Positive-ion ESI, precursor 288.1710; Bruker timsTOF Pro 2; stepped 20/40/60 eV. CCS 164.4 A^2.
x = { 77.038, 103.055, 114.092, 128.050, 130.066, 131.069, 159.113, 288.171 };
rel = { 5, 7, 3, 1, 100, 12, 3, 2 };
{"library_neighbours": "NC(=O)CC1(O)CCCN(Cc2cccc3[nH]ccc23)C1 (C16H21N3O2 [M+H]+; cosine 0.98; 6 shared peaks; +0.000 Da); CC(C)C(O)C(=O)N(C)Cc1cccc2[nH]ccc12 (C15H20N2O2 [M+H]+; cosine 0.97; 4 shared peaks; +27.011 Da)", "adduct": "[M+H]+", "neutral_mass": "287.1634", "formula": "C16H21N3O2", "precursor_ion": "C16H22N3O2+", "rdbe": "8", "smiles": "COCC1(C(N)=O)CCCN1Cc1cccc2[nH]ccc12"}
